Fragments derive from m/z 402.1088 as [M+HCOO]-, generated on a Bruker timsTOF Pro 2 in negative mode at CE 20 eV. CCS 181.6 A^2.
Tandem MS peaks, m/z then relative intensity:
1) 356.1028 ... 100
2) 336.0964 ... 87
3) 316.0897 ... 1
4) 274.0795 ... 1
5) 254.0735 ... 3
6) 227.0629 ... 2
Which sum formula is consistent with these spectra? C16H15F4N3O2. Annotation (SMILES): CC(=O)NC1CCC(C(F)(F)F)N(C(=O)c2ccc(F)c(C#N)c2)C1.
